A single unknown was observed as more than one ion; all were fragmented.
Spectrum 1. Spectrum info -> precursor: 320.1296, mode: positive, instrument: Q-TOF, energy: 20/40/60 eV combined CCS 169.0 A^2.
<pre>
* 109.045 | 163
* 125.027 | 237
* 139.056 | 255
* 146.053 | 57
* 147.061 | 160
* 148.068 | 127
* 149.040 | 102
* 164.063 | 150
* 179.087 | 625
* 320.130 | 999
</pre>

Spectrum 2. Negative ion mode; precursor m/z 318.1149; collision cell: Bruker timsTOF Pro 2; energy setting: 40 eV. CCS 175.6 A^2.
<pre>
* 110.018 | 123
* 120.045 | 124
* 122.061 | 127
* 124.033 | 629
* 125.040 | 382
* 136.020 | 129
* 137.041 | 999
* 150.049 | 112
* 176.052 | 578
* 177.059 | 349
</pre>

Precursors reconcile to 319.1223 from 320.1296 as [M+H]+; 319.1222 from 318.1149 as [M-H]-.
{"formula": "C17H18FNO4", "fragments": "from the [M-H]- precursor, 176.052 C10H7FNO-; 137.041 C8H6FO-; 125.040 C7H6FO-; 124.033 C7H5FO-; 122.061 C7H8NO-", "smiles": "COc1ccc(C2CCCN2Cc2ccoc2C(=O)O)cc1F"}
